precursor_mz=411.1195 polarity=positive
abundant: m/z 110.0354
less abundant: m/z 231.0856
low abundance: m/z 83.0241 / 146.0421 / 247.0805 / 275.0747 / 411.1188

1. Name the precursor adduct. [M+H]+
2. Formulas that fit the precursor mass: C14H23F5N2O2S2 (+0.3 ppm), C17H14F4N6O2 (+1.9 ppm), C15H20ClN8O2P (-3.2 ppm), C16H20Cl2N8O (-3.6 ppm), C17H26Cl2FN2O2P (+7.1 ppm); 220 CHNOPSFCl formulas within 10 ppm
3. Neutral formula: C17H14F4N6O2
4. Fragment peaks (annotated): 231.0856 C9H10F3N4+; 110.0354 C4H4N3O+
5. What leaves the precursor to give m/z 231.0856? C8H5FN2O2
6. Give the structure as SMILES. Cn1cnc(C(=O)N2CCC(c3nc(-c4cccc(F)c4)no3)(C(F)(F)F)C2)n1
7. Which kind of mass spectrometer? Bruker timsTOF Pro 2
8. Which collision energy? 40 eV
9. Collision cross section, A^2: 189.3
